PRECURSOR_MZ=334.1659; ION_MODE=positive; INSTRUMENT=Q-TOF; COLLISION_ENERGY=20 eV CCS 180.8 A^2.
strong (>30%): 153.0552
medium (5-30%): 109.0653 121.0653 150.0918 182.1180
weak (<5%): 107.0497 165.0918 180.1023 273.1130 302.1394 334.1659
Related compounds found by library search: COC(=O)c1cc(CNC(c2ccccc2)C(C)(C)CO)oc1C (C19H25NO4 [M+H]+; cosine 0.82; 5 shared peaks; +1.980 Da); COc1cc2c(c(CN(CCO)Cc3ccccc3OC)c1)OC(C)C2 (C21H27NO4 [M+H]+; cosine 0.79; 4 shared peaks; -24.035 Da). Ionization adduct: [M+H]+. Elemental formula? C18H23NO5. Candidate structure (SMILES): COCc1ccc(C2CCCN2C(C)c2cc(C)c(C(=O)O)o2)o1.
